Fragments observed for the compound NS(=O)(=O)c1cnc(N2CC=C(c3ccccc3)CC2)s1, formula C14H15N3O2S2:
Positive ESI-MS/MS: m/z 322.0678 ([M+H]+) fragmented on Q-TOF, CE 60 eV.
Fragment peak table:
tall (over 30%): m/z 84.999 [C3H3NS+], 86.006 [C3H4NS+], 111.002 [C4H3N2S+], 112.009 [C4H4N2S+], 113.017 [C4H5N2S+], 191.990
medium (5 to 30%): m/z 71.991, 83.991 [C3H2NS+], 147.953 [C3H2NO2S2+], 164.979 [C3H5N2O2S2+]
short (up to 5%): m/z 74.007, 74.991, 99.002 [C3H3N2S+], 102.002, 128.062 [C10H8+], 129.012
